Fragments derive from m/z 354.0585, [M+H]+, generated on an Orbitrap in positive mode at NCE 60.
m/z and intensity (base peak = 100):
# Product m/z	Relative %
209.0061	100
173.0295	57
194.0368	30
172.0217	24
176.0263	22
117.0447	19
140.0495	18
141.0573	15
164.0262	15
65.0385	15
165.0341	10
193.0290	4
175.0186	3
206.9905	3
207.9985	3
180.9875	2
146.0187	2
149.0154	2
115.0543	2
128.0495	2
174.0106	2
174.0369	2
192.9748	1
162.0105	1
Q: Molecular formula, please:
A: C17H12ClN5S
Q: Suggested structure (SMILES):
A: Cc1cc(Sc2nnnn2-c2ccccc2)nc2ccc(Cl)cc12
